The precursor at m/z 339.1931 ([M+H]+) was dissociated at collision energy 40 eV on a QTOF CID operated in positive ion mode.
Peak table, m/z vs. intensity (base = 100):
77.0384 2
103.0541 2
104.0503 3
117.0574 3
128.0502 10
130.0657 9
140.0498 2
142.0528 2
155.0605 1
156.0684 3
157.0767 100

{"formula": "C18H22N6O", "groups": "methoxy; secondary amine; benzene ring; pyrazole", "smiles": "COCc1nc2n(n1)CCCC2NCc1cnn(-c2ccccc2)c1"}
